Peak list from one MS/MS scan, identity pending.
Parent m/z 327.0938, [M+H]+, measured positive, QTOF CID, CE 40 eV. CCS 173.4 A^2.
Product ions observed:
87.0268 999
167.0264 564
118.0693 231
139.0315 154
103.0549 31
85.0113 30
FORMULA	C15H19ClN2O2S
SMILES	CN(C(=O)NCc1cc(Cl)cc2c1OCC2)C1CCSC1
